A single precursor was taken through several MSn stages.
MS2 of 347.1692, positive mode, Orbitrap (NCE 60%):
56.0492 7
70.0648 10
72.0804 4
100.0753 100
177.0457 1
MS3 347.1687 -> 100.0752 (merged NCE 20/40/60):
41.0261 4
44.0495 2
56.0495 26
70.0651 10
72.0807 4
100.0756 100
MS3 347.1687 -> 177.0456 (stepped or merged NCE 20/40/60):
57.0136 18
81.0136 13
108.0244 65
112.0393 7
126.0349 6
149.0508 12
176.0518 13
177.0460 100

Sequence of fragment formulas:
C15H22F3N4O2+ -(C10H12F3N3O)-> C5H10NO+
Q: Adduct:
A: [M+H]+
Q: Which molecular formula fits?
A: C15H21F3N4O2
Q: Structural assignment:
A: O=C(CN1CCOCC1)N1CCC(n2ccc(C(F)(F)F)n2)CC1
